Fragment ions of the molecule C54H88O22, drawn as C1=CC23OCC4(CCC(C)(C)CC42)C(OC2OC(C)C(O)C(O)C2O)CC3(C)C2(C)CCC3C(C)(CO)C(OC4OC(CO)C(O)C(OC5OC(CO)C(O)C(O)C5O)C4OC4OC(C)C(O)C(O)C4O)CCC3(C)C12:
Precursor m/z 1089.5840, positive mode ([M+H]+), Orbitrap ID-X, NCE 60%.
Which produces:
85.0281	999	C4H5O2+
71.0489	587	C4H7O+
83.0489	344	C5H7O+
145.1007	165
105.0698	153
75.0439	141	C3H7O2+
111.0437	139	C6H7O2+
171.1168	136
